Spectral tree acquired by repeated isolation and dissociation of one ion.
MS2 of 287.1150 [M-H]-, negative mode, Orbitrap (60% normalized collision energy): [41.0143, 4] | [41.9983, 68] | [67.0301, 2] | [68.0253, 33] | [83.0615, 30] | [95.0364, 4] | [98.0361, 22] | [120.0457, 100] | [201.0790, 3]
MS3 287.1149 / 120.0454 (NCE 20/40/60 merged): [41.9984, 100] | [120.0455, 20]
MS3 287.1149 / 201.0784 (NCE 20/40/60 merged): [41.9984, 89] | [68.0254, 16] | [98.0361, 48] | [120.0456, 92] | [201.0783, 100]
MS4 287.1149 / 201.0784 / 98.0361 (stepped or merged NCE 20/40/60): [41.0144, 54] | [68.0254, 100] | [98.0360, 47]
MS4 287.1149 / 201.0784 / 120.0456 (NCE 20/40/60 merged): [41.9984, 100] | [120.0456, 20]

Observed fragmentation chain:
C14H15N4O3-, minus C7H9N3O2 gives C7H6NO-
C14H15N4O3-, minus C4H6O2 gives C10H9N4O-, minus C3H3N3 gives C7H6NO-
Question: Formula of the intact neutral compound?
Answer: C14H16N4O3
Question: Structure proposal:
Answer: C(C)(C)n1ncnc1CNC(=O)c1cccc(C(=O)O)c1
